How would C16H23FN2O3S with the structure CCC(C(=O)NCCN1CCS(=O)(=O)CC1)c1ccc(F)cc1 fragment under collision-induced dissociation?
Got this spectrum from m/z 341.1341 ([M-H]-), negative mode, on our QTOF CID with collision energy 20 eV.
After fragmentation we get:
341.1346	999	C16H22FN2O3S-
277.1726	426	C16H22FN2O-
249.1414	674	C14H18FN2O-
235.1239	51
223.1250	535	C12H16FN2O-
137.0775	570	C9H10F-
105.0011	54	C3H5O2S-
78.9857	22	CH3O2S-
63.9628	26	O2S-
CCS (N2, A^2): 178.2
